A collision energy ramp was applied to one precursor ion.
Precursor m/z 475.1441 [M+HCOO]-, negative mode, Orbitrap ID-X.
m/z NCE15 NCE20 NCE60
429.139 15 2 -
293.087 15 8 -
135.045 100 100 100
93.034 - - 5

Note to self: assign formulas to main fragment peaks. 429.139 C19H25O11-, 293.087 C11H17O9-, 135.045 C8H7O2-. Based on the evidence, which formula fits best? C19H26O11. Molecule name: Bungeiside C. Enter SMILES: CC(=O)c1ccc(OC2OC(COC3OCC(O)C(O)C3O)C(O)C(O)C2O)cc1. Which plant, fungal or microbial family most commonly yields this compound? Asteraceae.
